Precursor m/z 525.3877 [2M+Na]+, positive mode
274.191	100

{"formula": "C14H25N3O", "instrument": "Bruker timsTOF Pro 2", "collision_energy": "20 eV", "ccs": "237.0"}
